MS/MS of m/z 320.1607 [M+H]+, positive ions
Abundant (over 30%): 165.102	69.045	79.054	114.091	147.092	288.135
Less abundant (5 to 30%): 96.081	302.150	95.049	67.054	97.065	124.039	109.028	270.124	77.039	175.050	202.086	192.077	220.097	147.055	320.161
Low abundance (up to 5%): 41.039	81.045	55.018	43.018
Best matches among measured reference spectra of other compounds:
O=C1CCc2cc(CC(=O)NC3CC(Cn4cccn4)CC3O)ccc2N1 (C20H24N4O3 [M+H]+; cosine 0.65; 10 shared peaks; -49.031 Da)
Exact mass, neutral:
319.1532
Formulas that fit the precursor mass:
C16H21N3O4 (+0.7 ppm), C13H25ClF3NO2 (+2.6 ppm), C12H25F3NO3P (+3.2 ppm), C14H26NO5P (-4.5 ppm), C17H22FN3S (+4.9 ppm); 17 CHNOPSFCl formulas within 5 ppm
Formula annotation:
C16H21N3O4
Major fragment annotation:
302.150 C16H20N3O3+, 288.135 C15H18N3O3+, 165.102 C9H13N2O+, 147.092 C9H11N2+, 114.091 C6H12NO+, 96.081 C6H10N+, 79.054 C6H7+, 69.045 C3H5N2+
Structural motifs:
amide; alcohol; methoxy; furan; pyrazole
What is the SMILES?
COCc1ccoc1C(=O)NC1CC(Cn2cccn2)CC1O
Which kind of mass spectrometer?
Orbitrap ID-X, MSn scans merged into one pseudo-MS2
CE:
stepped or merged NCE 20/30/40/60
